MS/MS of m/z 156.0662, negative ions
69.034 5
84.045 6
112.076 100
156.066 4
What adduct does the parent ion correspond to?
[M-H]-
Molecular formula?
C7H11NO3
Which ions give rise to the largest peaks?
112.076 C6H10NO-; 84.045 C4H6NO-; 69.034 C4H5O-
Name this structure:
1-(methylcarbamoyl)cyclobutane-1-carboxylic acid
Any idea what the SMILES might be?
CNC(=O)C1(C(=O)O)CCC1
MS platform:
Orbitrap ID-X
Which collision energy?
NCE 20%
